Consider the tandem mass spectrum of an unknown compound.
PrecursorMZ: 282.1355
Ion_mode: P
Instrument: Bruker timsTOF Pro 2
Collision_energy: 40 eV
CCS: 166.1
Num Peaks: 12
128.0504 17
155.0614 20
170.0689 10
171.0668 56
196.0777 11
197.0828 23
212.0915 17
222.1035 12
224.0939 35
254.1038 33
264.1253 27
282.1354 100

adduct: [M+H]+
formula: C15H15N5O
smiles: OC1CCN(c2cc(-c3ccccc3)nc3ncnn23)C1
